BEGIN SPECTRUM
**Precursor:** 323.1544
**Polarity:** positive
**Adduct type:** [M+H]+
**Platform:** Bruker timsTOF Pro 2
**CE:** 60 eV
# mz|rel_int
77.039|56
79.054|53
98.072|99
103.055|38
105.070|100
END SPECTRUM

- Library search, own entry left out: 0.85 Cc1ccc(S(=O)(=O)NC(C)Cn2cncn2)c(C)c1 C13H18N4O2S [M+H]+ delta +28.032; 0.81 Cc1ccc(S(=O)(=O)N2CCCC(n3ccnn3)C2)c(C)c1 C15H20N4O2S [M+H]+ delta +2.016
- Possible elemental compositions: C13H16F2N8 (+1.6 ppm), C15H22N4O2S (+2.4 ppm), C14H24ClFN2O3 (+3.6 ppm), C12H21ClF2N6 (-4.1 ppm), C7H21ClF2N8O2 (+8.4 ppm); 39 CHNOPSFCl formulas within 10 ppm
- Provide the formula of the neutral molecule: C15H22N4O2S
- Precursor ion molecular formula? C15H23N4O2S+
- Fragmentation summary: 105.070 C8H9+; 103.055 C8H7+; 98.072 C4H8N3+; 77.039 C6H5+
- Diagnostic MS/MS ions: 77.039 = phenyl
- Record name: N-[2-(3,5-dimethyl-1H-1,2,4-triazol-1-yl)propyl]-3,4-dimethylbenzene-1-sulfonamide
- Structure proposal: C(C)(CNS(=O)(=O)c1ccc(C)c(C)c1)n1nc(C)nc1C
